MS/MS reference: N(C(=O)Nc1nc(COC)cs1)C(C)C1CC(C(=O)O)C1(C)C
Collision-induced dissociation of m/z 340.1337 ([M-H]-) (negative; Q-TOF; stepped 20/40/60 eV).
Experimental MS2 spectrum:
340.1339 (154), 196.0982 (999), 170.1189 (837), 143.0287 (725), 111.0026 (432), 83.9914 (131)
